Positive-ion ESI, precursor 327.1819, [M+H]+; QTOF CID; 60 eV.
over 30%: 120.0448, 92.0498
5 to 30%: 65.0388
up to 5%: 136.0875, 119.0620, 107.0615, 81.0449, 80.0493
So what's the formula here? C18H22N4O2. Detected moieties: amide; pyridine; pyrazole. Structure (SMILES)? Cc1ccncc1C(=O)NC1CCOC1c1cnn(CC2CC2)c1.
